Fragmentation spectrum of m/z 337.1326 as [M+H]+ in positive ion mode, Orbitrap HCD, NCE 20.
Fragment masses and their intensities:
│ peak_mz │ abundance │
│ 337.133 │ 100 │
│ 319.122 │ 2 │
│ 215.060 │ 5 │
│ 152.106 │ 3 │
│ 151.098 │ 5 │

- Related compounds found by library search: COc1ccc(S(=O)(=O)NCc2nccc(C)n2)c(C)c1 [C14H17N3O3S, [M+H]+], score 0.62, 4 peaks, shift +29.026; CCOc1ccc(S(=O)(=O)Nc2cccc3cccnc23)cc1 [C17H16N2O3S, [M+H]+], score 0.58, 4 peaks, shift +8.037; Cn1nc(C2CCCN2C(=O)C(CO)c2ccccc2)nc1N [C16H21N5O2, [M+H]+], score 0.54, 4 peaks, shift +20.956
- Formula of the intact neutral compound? C15H20N4O3S
- Ion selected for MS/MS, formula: C15H21N4O3S+
- Major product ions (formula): 215.060 C7H11N4O2S+, 152.106 C7H12N4+, 151.098 C7H11N4+
- Candidate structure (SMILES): COc1ccc(S(=O)(=O)NCc2nccc(N(C)C)n2)cc1C
